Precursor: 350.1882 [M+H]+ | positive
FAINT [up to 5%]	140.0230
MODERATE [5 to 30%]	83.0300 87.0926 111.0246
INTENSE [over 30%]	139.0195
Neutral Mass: 349.1802
Formula: C18H24FN3O3
Precursor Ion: C18H25FN3O3+
Fragments: 139.0195 C7H4FO2+; 111.0246 C6H4FO+; 87.0926 C4H11N2+; 83.0300 C5H4F+
Groups: amide, phenol, urea, benzene ring, piperazine, aryl fluoride
Smiles: O=C(NC1CCCCC1)N1CCN(C(=O)c2ccc(O)cc2F)CC1
Name: N-cyclohexyl-4-(2-fluoro-4-hydroxybenzoyl)piperazine-1-carboxamide
Instrument: Bruker timsTOF Pro 2
Collision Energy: 60 eV
Ccs: 183.1
